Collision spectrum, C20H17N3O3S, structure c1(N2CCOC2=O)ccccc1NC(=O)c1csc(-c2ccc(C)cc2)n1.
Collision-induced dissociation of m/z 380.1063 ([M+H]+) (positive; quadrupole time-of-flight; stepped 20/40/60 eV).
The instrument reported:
Intense (>30%): 202.0331 [C11H8NOS+] 380.1068 [C20H18N3O3S+] 174.0379 [C10H8NS+]
Moderate (5-30%): 130.0660 [C9H8N+] 318.1073 [C19H16N3S+] 161.0719 [C9H9N2O+] 362.0966 [C20H16N3O2S+] 159.0146 [C9H5NS+]
